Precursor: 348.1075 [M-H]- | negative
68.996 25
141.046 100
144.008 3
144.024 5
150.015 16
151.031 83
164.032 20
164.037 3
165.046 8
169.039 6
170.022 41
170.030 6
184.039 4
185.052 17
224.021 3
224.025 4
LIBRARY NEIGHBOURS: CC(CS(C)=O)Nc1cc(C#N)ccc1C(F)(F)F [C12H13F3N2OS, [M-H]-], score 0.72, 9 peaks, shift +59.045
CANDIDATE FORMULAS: C16H14F3N5O (-0.8 ppm), C15H19ClF3N3O (-6.0 ppm), C9H25FN5O2PS2 (-6.7 ppm), C14H20FNO8 (-7.2 ppm), C18H15N5O3 (-7.8 ppm); 77 CHNOPSFCl formulas within 10 ppm
FORMULA: C16H14F3N5O
SMILES: Cn1cc(N2CCC(Nc3ccc(C(F)(F)F)c(C#N)c3)C2=O)cn1
INSTRUMENT: Bruker timsTOF Pro 2
COLLISION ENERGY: 60 eV
CCS: 178.8
